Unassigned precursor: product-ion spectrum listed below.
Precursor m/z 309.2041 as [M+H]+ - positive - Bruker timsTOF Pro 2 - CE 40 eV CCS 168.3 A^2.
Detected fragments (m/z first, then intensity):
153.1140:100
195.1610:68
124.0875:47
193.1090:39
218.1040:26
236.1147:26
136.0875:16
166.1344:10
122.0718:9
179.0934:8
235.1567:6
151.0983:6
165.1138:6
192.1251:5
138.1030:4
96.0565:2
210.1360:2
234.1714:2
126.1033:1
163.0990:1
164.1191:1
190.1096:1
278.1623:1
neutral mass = 308.1961
precursor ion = C14H25N6O2+
fragments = 236.1147 C10H14N5O2+; 218.1040 C10H12N5O+; 195.1610 C10H19N4+; 193.1090 C9H13N4O+; 166.1344 C9H16N3+; 153.1140 C7H13N4+; 136.0875 C7H10N3+; 124.0875 C6H10N3+
formula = C14H24N6O2
groups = amide; urea; piperidine
smiles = CNC(=O)NCC(=O)N1CCCC(c2nncn2C(C)C)C1
